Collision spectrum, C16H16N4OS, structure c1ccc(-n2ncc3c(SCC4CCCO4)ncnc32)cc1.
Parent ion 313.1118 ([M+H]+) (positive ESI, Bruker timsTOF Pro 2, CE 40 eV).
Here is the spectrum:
85.0652 → 6 C5H9O+; 116.0511 → 2; 168.0567 → 9; 175.0330 → 2; 185.0179 → 14; 195.0674 → 16 C11H7N4+; 197.0830 → 3 C11H9N4+; 202.0440 → 12 C10H8N3S+; 229.0549 → 100 C11H9N4S+; 241.0553 → 6 C12H9N4S+; 267.0706 → 6 C14H11N4S+; 313.1125 → 10 C16H17N4OS+
